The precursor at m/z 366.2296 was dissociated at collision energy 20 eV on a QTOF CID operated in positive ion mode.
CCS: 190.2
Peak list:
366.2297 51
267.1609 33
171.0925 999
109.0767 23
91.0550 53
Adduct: [M+H]+
Neutral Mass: 365.2216
Candidate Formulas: C18H28FN5O2 (-1.0 ppm), C21H27N5O (+2.1 ppm), C15H29F2N5O3 (-4.2 ppm), C15H32ClN5O3 (+8.1 ppm); 24 CHNOPSFCl formulas within 10 ppm
Formula: C21H27N5O
Fragments: 171.0925 C11H11N2+, 91.0550 C7H7+
Diagnostic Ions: 91.0550 = benzyl/tropylium
Name: (2R,3S)-N-[(1-benzyl-1H-pyrazol-4-yl)methyl]-2-(1-ethyl-1H-pyrazol-4-yl)oxan-3-amine
Smiles: CCn1cc(C2OCCCC2NCc2cnn(Cc3ccccc3)c2)cn1
